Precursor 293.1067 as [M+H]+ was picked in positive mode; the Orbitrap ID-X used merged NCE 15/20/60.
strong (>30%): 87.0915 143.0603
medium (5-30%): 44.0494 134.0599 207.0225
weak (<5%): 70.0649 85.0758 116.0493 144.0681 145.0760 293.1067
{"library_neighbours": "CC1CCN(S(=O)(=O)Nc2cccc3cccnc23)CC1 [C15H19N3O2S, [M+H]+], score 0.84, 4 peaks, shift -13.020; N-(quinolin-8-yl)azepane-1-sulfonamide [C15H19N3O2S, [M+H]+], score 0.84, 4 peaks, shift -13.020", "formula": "C13H16N4O2S", "groups": "secondary amine; aniline nitrogen; sulfonamide; benzene ring; pyridine; piperazine", "smiles": "O=S(=O)(Nc1cccc2cccnc12)N1CCNCC1"}
